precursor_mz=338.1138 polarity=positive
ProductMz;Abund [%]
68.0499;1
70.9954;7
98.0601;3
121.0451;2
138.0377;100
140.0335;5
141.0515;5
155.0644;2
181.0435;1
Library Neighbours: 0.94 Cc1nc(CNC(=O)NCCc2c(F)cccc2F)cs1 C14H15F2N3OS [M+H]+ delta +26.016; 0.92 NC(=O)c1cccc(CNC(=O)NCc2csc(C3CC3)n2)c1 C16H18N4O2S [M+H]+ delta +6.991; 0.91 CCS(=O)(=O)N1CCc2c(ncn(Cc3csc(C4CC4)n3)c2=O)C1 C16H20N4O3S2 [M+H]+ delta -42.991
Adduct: [M+H]+
Candidate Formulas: C16H17F2N3OS (+1.4 ppm), C15H19ClF3NO2 (+2.6 ppm), C12H16N7O3P (+3.9 ppm), C9H22Cl2FN5O3 (-5.5 ppm); 72 CHNOPSFCl formulas within 10 ppm
Formula: C16H17F2N3OS
Groups: urea; benzene ring; thiazole; aryl fluoride
Smiles: O=C(NCCc1cc(F)ccc1F)NCc1csc(C2CC2)n1
Instrument: Bruker timsTOF Pro 2
Collision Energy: 40 eV
Ccs: 171.7
